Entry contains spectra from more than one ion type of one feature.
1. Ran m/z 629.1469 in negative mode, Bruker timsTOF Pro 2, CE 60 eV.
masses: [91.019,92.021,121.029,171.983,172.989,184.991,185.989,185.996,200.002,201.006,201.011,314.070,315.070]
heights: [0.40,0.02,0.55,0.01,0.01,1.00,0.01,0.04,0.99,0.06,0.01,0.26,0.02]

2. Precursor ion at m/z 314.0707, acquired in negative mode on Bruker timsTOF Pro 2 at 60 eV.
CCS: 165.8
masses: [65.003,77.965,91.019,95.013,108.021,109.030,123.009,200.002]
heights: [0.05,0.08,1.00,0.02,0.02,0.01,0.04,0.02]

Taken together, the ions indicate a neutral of 315.0771 from 629.1469 as [2M-H]-; 315.0780 from 314.0707 as [M-H]-.
formula: C13H17NO6S
fragments: from the [2M-H]- precursor, 314.070 C13H16NO6S-; 200.002 C7H6NO4S-; 184.991 C7H5O4S-; 121.029 C7H5O2-; 91.019 C6H3O-
smiles: CC(C)CC(NS(=O)(=O)c1cccc2c1OCO2)C(=O)O
name: (2R)-2-(1,3-dioxaindane-4-sulfonamido)-4-methylpentanoic acid
